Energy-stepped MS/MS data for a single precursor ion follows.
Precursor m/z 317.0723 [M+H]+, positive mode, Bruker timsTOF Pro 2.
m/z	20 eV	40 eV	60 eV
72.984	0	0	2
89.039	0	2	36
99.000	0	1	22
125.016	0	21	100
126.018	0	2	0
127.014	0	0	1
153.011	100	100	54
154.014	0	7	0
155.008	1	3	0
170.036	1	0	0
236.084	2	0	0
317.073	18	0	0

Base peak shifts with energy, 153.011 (C8H6ClO+) first, then 125.016 (C7H6Cl+) at the top of the ramp.
Determine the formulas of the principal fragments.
153.011 C8H6ClO+, 125.016 C7H6Cl+, 89.039 C7H5+
Proposed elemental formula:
C13H17ClN2O3S
SMILES:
Cc1ccc(C(=O)N2CCCC(S(N)(=O)=O)C2)c(Cl)c1
